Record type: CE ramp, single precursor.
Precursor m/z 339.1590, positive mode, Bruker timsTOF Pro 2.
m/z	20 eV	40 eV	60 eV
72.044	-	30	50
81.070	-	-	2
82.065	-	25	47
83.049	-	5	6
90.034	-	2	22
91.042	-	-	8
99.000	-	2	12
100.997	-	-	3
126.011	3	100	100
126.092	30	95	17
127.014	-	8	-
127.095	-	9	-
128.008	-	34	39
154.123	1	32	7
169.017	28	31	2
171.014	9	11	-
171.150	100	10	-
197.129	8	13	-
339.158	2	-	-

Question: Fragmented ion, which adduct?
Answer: [M+Na]+
Question: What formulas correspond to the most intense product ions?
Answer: 126.092 C7H12NO+; 90.034 C6H4N+; 82.065 C5H8N+; 72.044 C3H6NO+
Question: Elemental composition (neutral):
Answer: C17H21FN4O
Question: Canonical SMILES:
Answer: Cc1n[nH]cc1CNC1CCN(C(=O)c2ccccc2F)CC1
